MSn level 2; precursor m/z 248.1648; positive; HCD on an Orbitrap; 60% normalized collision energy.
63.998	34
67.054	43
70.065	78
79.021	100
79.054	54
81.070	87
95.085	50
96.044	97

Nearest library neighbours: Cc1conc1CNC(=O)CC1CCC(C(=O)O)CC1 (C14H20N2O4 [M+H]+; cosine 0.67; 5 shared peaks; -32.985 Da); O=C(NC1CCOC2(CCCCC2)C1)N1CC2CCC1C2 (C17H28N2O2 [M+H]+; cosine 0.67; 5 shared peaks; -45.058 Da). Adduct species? [M+H-2H2O]+. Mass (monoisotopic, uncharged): 283.1784. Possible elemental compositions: C15H25NO4 (+1.0 ppm), C12H26FNO5 (-3.0 ppm), C16H21N5 (-3.7 ppm), C10H26ClN5O2 (+4.1 ppm); 7 CHNOPSFCl formulas within 5 ppm. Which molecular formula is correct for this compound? C15H25NO4. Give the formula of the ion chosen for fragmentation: C15H22NO2+. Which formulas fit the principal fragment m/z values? 96.044 C5H6NO+, 95.085 C7H11+, 81.070 C6H9+, 79.054 C6H7+, 70.065 C4H8N+. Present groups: amide; ketone; alcohol. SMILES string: CC(C(=O)CCCCC(O)C(C)O)C(=O)N1C=CCC1.
